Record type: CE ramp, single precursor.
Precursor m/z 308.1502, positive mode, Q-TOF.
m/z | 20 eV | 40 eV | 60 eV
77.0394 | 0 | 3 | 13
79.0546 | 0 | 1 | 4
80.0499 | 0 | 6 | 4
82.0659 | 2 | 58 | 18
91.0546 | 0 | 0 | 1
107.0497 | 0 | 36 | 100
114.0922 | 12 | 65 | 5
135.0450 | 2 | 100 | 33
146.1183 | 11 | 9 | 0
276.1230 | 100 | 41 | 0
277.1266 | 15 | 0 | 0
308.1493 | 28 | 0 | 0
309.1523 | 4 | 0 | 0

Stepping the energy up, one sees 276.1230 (C15H18NO4+) lose its lead to 107.0497 (C7H7O+).
What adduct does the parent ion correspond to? [M+H]+. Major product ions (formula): 276.1230 C15H18NO4+; 146.1183 C7H16NO2+; 135.0450 C8H7O2+; 114.0922 C6H12NO+; 107.0497 C7H7O+; 82.0659 C5H8N+; 77.0394 C6H5+. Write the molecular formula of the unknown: C16H21NO5. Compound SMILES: COCC1CC(OC)CN1C(=O)Cc1ccc(C(=O)O)cc1.
